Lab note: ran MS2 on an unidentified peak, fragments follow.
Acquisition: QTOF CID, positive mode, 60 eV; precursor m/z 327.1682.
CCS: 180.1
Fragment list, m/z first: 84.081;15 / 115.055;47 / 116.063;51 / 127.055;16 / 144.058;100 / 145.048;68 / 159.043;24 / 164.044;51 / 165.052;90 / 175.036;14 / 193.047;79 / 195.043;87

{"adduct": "[M+H]+", "formula": "C17H21F3N2O", "smiles": "CNCC1CCN(C(=O)C2CC2c2cccc(C(F)(F)F)c2)C1"}
